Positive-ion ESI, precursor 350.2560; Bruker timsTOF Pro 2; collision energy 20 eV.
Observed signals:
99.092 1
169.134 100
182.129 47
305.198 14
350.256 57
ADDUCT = [M+H]+
FORMULA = C18H31N5O2
PRECURSOR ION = C18H32N5O2+
FRAGMENTS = 305.198 C16H25N4O2+; 182.129 C9H16N3O+; 169.134 C9H17N2O+
GROUPS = tertiary amine, urea, piperazine
SMILES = Cc1cc(CN2CCN(C(=O)NCC3(N(C)C)CCCC3)CC2)no1
